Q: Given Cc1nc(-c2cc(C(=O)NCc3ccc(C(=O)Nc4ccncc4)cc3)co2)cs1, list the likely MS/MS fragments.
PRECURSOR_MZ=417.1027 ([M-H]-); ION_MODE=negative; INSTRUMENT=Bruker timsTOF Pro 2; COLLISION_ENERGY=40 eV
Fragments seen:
BIG PEAKS, >30%: 151.9935, 197.0725, 252.0789, 256.0444, 417.1054
MID-SIZE PEAKS, 5-30%: 119.0252, 122.9915, 164.0176, 164.9886, 226.0974, 227.0413, 228.0477
